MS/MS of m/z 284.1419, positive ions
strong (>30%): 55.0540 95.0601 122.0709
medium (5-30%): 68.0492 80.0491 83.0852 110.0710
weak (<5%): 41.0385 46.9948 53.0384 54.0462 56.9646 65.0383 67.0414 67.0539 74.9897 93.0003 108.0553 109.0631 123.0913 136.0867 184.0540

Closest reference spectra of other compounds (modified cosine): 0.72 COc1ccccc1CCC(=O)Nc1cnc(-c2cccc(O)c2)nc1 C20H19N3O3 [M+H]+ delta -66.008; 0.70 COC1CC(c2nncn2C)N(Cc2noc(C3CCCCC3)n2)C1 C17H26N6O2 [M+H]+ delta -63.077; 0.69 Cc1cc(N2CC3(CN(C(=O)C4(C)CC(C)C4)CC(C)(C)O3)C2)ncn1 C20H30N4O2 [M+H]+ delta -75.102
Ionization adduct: [M+H]+
Possible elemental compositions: C11H23FNO4P (-0.9 ppm), C13H21N3O2S (-2.9 ppm), C11H15F2N7 (-3.8 ppm); 10 CHNOPSFCl formulas within 5 ppm
So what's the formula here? C13H21N3O2S
Which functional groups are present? sulfone
Resolved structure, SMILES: O=S(=O)(CCn1cc(C2CC2)nn1)C1CCCCC1
Instrument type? Orbitrap ID-X
Which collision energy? NCE 60
